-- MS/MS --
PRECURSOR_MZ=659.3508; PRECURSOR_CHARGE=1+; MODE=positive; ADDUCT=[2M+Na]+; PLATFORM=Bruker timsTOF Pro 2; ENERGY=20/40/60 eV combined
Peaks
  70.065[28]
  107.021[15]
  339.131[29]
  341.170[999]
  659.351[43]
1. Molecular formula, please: C15H22N6O2
2. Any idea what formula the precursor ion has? C30H44N12NaO4+
3. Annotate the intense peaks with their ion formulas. 341.170 C15H22N6NaO2+
4. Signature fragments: 70.065 = pyrrolinium (proline/pyrrolidine immonium)
5. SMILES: Cc1nc(C2CCCN2C(=O)Nc2cnn(CC(C)C)c2)no1
